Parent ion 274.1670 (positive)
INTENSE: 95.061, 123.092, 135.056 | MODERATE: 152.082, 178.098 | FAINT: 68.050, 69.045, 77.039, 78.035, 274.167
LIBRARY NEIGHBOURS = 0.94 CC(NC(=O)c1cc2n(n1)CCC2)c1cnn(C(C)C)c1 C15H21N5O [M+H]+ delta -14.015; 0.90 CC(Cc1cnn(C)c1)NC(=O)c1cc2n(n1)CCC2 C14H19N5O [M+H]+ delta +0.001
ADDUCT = [M+H]+
CANDIDATE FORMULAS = C14H19N5O (+2.8 ppm), C9H19F4N5 (+7.6 ppm), C13H23NO5 (+7.7 ppm); 10 CHNOPSFCl formulas within 10 ppm
FORMULA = C14H19N5O
PRECURSOR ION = C14H20N5O+
FRAGMENTS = 178.098 C9H12N3O+; 152.082 C7H10N3O+; 135.056 C7H7N2O+; 123.092 C7H11N2+; 95.061 C5H7N2+
SMILES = CCn1cc(C(C)NC(=O)c2cc3n(n2)CCC3)cn1
INSTRUMENT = Bruker timsTOF Pro 2
COLLISION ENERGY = stepped 20/40/60 eV
CCS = 174.2
